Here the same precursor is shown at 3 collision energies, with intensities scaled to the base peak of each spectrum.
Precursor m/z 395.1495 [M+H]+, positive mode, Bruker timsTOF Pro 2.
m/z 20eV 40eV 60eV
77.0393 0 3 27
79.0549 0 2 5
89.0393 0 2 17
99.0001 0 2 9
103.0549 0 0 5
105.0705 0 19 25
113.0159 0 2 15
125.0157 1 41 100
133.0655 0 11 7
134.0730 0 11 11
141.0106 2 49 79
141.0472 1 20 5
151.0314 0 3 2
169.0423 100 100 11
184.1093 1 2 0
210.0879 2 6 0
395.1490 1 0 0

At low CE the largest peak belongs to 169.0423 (C9H10ClO+); by high CE, 125.0157 (C7H6Cl+) is largest.
{"fragments": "169.0423 C9H10ClO+; 141.0472 C8H10Cl+; 141.0106 C7H6ClO+; 133.0655 C9H9O+; 125.0157 C7H6Cl+; 113.0159 C6H6Cl+; 105.0705 C8H9+; 89.0393 C7H5+", "formula": "C18H23ClN4O4", "smiles": "CCOc1cc(Cl)ccc1CNC(=O)N1CC(C)OC(c2nc(C)no2)C1"}
